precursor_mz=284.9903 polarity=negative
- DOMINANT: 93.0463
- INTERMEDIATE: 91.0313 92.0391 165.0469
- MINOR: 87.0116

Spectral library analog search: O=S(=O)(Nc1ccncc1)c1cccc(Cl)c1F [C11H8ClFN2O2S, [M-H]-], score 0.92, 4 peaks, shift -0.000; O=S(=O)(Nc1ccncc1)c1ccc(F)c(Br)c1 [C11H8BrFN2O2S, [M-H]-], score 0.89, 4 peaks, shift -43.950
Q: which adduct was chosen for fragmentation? [M-H]-
Proposed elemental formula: C11H8ClFN2O2S
Which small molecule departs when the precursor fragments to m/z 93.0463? C6H2ClFO2S
Substructure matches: sulfonamide, benzene ring, pyridine, aryl fluoride, aryl chloride
Molecule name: 3-chloro-5-fluoro-N-(pyridin-4-yl)benzene-1-sulfonamide
Inferred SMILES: O=S(=O)(Nc1ccncc1)c1cc(F)cc(Cl)c1
MS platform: Bruker timsTOF Pro 2
CE: 60 eV
CCS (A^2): 155.3
